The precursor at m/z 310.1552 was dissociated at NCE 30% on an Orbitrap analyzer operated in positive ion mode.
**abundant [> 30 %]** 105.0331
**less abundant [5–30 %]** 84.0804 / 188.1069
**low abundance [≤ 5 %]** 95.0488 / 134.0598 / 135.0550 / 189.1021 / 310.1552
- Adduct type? [M+H]+
- Formula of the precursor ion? C18H20N3O2+
- Characteristic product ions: 105.0331 = benzoyl, 84.0804 = tetrahydropyridinium (piperidine type)
- Molecular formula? C18H19N3O2
- SMILES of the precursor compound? O=C(NC1CCCN(C(=O)c2ccccc2)C1)c1ccccn1
